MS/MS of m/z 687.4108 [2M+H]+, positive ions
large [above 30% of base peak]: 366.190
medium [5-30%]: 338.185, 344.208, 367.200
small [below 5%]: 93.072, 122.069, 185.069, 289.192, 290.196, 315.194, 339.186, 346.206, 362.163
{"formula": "C18H25N5O2", "fragments": "344.208 C18H26N5O2+", "smiles": "COc1ccccc1Cn1nnnc1N1CCOCC(C2CCC2)C1", "instrument": "Bruker timsTOF Pro 2", "collision_energy": "20/40/60 eV combined", "ccs": "254.0"}
